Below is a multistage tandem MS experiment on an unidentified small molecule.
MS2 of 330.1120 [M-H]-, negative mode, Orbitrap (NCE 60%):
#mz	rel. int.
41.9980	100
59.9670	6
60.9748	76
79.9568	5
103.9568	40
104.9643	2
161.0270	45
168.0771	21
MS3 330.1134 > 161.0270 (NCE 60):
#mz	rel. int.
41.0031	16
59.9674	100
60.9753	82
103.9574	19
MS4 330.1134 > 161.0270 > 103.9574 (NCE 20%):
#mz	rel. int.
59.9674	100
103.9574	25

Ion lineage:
C13H20N3O5S- -(C7H11N3O2)-> C6H9O3S- -(C4H9)-> C2O3S-
Formula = C13H21N3O5S
Smiles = CC(C)(C)S(=O)(=O)CC(=O)N1CCCC(c2n[nH]c(=O)o2)C1
